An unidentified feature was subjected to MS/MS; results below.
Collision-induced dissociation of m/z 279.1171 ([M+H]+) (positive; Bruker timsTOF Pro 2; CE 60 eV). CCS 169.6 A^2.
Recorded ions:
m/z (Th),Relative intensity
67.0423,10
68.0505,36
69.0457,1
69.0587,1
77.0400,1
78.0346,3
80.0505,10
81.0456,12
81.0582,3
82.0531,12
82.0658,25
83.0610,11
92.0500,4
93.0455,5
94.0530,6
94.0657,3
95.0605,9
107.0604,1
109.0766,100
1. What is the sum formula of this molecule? C14H18N2O2S
2. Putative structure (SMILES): Cc1ccc(S(=O)(=O)CCc2cnn(C)c2)cc1C
